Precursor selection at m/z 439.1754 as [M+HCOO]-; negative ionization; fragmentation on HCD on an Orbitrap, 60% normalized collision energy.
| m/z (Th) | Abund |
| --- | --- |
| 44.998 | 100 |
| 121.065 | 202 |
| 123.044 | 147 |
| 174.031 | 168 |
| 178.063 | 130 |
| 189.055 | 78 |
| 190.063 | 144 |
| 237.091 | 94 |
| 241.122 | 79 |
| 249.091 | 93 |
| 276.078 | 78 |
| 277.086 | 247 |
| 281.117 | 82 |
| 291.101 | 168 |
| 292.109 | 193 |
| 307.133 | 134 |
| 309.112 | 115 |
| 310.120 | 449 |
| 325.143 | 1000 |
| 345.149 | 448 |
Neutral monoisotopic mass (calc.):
394.1792
Candidate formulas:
C22H28F2O2S (-1.5 ppm), C18H32Cl2N2O3 (-4.6 ppm), C20H27F5S (+4.7 ppm), C21H27FO6 (-5.0 ppm); 54 CHNOPSFCl formulas within 5 ppm
Which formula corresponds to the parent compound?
C21H27FO6
Fragmentation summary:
345.149 C20H22FO4-; 325.143 C20H21O4-; 310.120 C19H18O4-; 292.109 C19H16O3-; 121.065 C8H9O-
Moieties:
ketone; alcohol; steroid-type tetracycle
Proposed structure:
CC12C=CC(=O)C=C1CCC1C3CC(O)C(O)(C(=O)CO)C3(C)CC(O)C12F
Assigned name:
triamcinolone
